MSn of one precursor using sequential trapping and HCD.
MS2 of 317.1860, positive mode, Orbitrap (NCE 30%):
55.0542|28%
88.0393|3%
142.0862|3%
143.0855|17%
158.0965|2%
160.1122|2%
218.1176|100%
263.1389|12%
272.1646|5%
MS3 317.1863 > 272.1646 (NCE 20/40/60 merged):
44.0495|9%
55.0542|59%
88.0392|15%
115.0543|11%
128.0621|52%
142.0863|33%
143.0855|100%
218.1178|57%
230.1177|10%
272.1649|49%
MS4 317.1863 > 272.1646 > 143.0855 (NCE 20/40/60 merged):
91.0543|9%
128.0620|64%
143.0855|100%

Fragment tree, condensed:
C18H25N2O3+ -(CH3NO)-> C17H22NO2+ -(C6H11NO2)-> C11H11+
1. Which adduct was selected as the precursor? [M+H]+
2. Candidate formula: C18H24N2O3
3. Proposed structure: NC(=O)C1(c2ccccc2)CCN(C(=O)COCC2CC2)CC1
4. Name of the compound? 1-[2-(cyclopropylmethoxy)acetyl]-4-phenylpiperidine-4-carboxamide
